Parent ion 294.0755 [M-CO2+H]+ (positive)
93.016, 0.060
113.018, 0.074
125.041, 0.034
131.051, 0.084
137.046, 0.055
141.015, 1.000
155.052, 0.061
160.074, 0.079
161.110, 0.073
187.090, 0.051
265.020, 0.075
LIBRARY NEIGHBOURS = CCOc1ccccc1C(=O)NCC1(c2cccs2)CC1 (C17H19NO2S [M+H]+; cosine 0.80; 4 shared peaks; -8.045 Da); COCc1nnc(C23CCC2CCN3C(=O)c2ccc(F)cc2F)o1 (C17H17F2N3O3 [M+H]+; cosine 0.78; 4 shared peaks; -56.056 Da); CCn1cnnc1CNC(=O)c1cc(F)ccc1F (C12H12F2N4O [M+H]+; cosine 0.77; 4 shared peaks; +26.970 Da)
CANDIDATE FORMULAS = C16H13F2NO3S (-1.1 ppm), C12H17Cl2N3O4 (-4.6 ppm), C13H12ClF4N3O (-7.3 ppm), C9H22Cl2N3O2PS (+9.8 ppm); 97 CHNOPSFCl formulas within 10 ppm
FORMULA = C16H13F2NO3S
SMILES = O=C(Nc1sc2c(c1C(=O)O)CCCC2)c1c(F)cccc1F
NAME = 2-(2,6-difluorobenzamido)-4,5,6,7-tetrahydro-1-benzothiophene-3-carboxylic acid
INSTRUMENT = Bruker timsTOF Pro 2
COLLISION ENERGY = 40 eV
CCS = 162.0
